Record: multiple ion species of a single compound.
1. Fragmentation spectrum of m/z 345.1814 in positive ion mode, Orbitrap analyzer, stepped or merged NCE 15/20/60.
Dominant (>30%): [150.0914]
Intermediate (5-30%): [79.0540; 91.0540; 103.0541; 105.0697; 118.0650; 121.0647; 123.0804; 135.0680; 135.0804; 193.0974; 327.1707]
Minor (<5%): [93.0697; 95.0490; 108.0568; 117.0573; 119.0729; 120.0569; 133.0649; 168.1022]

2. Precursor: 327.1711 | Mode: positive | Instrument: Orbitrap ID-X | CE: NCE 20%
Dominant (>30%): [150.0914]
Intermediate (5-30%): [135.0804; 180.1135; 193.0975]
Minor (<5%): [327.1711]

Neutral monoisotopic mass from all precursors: 344.1741 from 345.1814 as [M+H]+, 344.1744 from 327.1711 as [M+H-H2O]+.
formula: C19H24N2O4
fragments: from the [M+H]+ precursor, 327.1707 C19H23N2O3+, 150.0914 C9H12NO+, 135.0804 C9H11O+, 118.0650 C8H8N+, 105.0697 C8H9+
smiles: N(C(=O)NCC(O)c1cccc(OC)c1)C(C)c1cccc(OC)c1
